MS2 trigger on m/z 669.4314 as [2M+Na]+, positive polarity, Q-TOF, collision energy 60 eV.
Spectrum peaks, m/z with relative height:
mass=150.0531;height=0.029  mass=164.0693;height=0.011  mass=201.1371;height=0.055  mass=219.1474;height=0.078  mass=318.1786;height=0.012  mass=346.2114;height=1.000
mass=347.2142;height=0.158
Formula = C17H29N3O3
Smiles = CC(=O)N(CC1CCCN1CC(O)CN1CCCC1=O)C1CC1
